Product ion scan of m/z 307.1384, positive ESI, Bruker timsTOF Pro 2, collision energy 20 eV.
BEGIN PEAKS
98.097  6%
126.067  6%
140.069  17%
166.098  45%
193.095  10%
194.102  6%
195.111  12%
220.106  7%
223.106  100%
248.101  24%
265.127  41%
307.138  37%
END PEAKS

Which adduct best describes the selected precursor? [M+H]+
Suggest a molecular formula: C12H17F3N4O2
Can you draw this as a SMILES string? N1(CC(F)(F)F)C(C)CN(C(=O)c2noc(C)n2)CC1C
Compound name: (2R,6S)-2,6-dimethyl-4-(5-methyl-1,2,4-oxadiazole-3-carbonyl)-1-(2,2,2-trifluoroethyl)piperazine
